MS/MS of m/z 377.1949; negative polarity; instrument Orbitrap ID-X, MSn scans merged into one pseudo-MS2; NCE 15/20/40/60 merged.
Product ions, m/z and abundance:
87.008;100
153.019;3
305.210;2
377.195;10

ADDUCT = [M-H]-
NEUTRAL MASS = 378.2042
FORMULA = C21H30O6
SMILES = CCC1CC2C(C)=CC3CCCCC3C2(C)C2(OC(=O)C(C)(O)OC2=O)O1
